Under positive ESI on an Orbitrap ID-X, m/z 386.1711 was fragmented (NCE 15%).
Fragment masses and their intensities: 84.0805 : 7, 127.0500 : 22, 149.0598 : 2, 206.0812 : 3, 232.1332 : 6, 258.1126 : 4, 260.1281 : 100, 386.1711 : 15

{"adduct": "[M+H]+", "neutral_mass": "385.1638", "formula": "C20H23N3O5", "smiles": "C1(C)Oc2ccccc2OC1C(=O)N1CCC(Oc2ncc(OC)cn2)CC1"}
